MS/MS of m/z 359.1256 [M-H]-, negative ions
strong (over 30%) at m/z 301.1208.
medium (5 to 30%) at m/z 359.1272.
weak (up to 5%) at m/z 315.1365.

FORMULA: C18H20N2O6
PRECURSOR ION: C18H19N2O6-
FRAGMENTS: 301.1208 C16H17N2O4-
SMILES: Cc1cc(C2(NC(=O)c3ccc(OCC(=O)O)cc3)CCOCC2)on1
INSTRUMENT: Bruker timsTOF Pro 2
COLLISION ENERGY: 20 eV
CCS: 190.6
